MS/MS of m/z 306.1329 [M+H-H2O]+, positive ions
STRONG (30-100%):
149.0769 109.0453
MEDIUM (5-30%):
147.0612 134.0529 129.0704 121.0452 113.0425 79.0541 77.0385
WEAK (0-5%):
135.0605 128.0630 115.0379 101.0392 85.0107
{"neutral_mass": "323.1355", "formula": "C17H22FNO2S", "fragments": "149.0769 C10H10F+, 129.0704 C10H9+, 121.0452 C8H6F+, 109.0453 C7H6F+, 79.0541 C6H7+", "smiles": "O=C(NCC1(O)CCSCC1)C1(c2cccc(F)c2)CCC1", "instrument": "Bruker timsTOF Pro 2", "collision_energy": "40 eV", "ccs": "171.4"}
